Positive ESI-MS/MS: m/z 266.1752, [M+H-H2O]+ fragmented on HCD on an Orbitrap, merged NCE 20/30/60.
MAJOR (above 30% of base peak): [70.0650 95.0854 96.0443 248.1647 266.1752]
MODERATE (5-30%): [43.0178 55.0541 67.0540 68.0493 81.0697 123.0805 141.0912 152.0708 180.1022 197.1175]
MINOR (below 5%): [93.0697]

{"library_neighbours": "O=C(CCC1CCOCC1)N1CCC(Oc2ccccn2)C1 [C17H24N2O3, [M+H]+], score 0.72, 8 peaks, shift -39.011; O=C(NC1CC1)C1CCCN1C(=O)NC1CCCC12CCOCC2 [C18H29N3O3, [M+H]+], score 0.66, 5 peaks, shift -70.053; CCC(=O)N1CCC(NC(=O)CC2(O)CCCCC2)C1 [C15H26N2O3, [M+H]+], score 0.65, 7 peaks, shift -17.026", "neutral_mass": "283.1784", "candidate_formulas": "C15H25NO4 (+0.5 ppm), C13H27F2NOS (+1.2 ppm), C8H25N7O2S (-2.0 ppm), C10H26ClN5O2 (+3.5 ppm); 7 CHNOPSFCl formulas within 5 ppm", "formula": "C15H25NO4", "precursor_ion": "C15H24NO3+", "fragments": "248.1647 C15H22NO2+, 96.0443 C5H6NO+, 95.0854 C7H11+, 70.0650 C4H8N+, 67.0540 C5H7+", "neutral_losses": "H2O (water) to 248.1647", "rdbe": "4", "smiles": "CC(C(=O)CCCCC(O)C(C)O)C(=O)N1C=CCC1"}
